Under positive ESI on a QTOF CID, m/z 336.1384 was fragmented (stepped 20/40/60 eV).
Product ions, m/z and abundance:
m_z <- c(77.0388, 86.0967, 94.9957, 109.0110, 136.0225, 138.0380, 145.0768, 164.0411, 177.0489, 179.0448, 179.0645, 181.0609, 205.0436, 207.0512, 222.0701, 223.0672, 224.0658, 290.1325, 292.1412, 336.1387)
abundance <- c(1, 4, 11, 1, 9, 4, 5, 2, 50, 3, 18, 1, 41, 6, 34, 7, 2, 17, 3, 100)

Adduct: [M+H]+. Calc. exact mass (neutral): 335.1304. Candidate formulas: C16H21N3O3S (+2.3 ppm), C14H23F2N3S2 (+2.9 ppm), C12H20F2N5O2P (-3.4 ppm), C10H24Cl2FN5O2 (+6.0 ppm), C8H20ClF2N7O3 (+8.1 ppm); 60 CHNOPSFCl formulas within 10 ppm. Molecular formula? C16H21N3O3S. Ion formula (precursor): C16H22N3O3S+. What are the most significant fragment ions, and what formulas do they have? 290.1325 C15H20N3OS+, 222.0701 C10H12N3OS+, 205.0436 C10H9N2OS+, 179.0645 C9H11N2S+, 177.0489 C9H9N2S+. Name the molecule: 2-methyl-2-({2,4,5-trimethylthieno[2,3-d]pyrimidin-6-yl}formamido)pentanoic acid. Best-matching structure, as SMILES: CCCC(C)(NC(=O)c1sc2nc(C)nc(C)c2c1C)C(=O)O.
